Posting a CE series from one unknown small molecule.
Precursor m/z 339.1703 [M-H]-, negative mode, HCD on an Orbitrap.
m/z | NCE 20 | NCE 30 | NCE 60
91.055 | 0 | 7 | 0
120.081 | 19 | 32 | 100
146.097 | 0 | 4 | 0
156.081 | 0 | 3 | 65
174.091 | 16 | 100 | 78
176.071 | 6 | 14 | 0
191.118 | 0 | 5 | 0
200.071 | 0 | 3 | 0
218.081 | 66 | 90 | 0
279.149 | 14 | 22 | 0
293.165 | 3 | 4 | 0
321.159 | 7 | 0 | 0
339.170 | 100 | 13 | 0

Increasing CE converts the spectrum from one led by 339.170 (C20H23N2O3-) to one led by 120.081 (C8H10N-).
Q: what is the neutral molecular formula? C20H24N2O3
SMILES: c1c(C)ccc(C)c1NC(=O)CC(NCCc1ccccc1)C(=O)O
Compound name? 4-((2,5-dimethylphenyl)amino)-4-oxo-2-(phenethylamino)butanoic acid
